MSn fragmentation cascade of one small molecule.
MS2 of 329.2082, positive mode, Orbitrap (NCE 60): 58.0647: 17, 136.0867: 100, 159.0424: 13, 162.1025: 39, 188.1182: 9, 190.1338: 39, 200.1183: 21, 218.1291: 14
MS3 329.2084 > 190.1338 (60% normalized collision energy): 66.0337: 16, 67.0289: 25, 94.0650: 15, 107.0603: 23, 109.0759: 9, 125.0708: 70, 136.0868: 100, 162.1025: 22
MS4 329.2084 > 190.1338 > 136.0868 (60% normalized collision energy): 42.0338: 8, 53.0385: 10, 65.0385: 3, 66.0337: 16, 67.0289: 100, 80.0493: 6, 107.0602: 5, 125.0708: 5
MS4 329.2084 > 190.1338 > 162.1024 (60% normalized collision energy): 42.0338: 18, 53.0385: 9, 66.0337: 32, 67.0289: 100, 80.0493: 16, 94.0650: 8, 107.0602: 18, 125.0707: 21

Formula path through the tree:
C17H25N6O+ -(C6H9N3O)-> C11H16N3+ -(C4H6)-> C7H10N3+
C17H25N6O+ -(C6H9N3O)-> C11H16N3+ -(C2H4)-> C9H12N3+
Which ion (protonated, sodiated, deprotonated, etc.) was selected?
[M+H]+
Top-ranked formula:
C17H24N6O
Propose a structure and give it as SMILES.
Cc1cc(C)nc(N2CCC(C(=O)NCCn3cccn3)CC2)n1
